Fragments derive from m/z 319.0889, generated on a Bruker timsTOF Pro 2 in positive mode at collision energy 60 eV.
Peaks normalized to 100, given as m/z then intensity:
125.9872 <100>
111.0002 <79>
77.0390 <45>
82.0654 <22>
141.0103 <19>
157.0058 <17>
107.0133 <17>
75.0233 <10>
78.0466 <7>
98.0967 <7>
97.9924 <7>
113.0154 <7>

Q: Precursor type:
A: [M+H]+
Q: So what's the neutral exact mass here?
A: 318.0805
Q: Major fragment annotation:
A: 141.0103 C7H6ClO+, 125.9872 C6H3ClO+, 111.0002 C6H4Cl+, 82.0654 C5H8N+, 77.0390 C6H5+
Q: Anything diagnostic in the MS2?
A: 77.0390 = phenyl
Q: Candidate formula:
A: C13H19ClN2O3S
Q: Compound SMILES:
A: COc1ccc(S(=O)(=O)NCC2CCCNC2)cc1Cl
Q: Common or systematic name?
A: 3-chloro-4-methoxy-N-[(piperidin-3-yl)methyl]benzene-1-sulfonamide
